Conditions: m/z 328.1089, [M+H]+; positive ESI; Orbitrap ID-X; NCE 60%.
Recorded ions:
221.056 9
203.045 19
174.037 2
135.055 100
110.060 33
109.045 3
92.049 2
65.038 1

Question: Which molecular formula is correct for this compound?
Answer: C17H14FN3O3
Question: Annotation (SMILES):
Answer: Cc1cccn2c(=O)c(C(=O)NCc3ccc(F)cc3)c(O)nc12
